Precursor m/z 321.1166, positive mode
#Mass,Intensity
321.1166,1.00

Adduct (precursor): [M+H]+. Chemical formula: C18H16N4S. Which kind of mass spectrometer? Orbitrap ID-X. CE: NCE 20.
